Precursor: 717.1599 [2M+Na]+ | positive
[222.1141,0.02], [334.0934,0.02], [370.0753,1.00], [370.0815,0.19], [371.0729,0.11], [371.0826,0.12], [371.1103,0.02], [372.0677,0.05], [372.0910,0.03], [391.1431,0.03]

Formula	C14H21NO5S2
Precursor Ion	C28H42N2NaO10S4+
Fragments	370.0753 C14H21NNaO5S2+
Smiles	c1c(OC)cc(C)c(S(=O)(=O)NC2CCCS(=O)(=O)C2)c1C
Instrument	Bruker timsTOF Pro 2
Collision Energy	20 eV
